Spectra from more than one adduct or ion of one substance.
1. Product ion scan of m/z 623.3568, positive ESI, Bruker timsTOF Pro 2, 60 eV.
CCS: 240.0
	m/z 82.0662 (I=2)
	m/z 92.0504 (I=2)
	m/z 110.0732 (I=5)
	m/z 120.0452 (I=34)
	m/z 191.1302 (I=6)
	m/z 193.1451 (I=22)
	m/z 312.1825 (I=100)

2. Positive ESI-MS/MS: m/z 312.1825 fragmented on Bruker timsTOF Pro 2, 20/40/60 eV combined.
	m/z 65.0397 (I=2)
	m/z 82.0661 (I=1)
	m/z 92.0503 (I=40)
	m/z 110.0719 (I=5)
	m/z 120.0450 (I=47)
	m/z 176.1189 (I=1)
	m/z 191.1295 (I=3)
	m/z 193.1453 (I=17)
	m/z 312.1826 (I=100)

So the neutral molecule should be 311.1748 from 623.3568 as [2M+H]+, 311.1752 from 312.1825 as [M+H]+.
Q: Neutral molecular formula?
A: C17H21N5O
Q: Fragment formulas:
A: from the [2M+H]+ precursor, 312.1825 C17H22N5O+; 193.1451 C10H17N4+; 191.1302 C10H15N4+; 120.0452 C7H6NO+; 110.0732 C5H8N3+
Q: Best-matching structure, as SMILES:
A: O=C(c1cnccc1C)N1CCC(c2nnc3n2CCC3)CC1
